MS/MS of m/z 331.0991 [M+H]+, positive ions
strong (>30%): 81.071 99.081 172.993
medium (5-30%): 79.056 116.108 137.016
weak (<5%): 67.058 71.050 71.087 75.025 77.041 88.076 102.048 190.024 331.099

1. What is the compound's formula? C15H20Cl2N2O2
2. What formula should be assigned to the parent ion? C15H21Cl2N2O2+
3. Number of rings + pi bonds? 6
4. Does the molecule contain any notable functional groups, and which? urea; benzene ring; aryl chloride
5. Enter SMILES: O=C(NCCc1cc(Cl)cc(Cl)c1)NC1CCCOCC1
6. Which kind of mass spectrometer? Bruker timsTOF Pro 2
7. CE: 40 eV
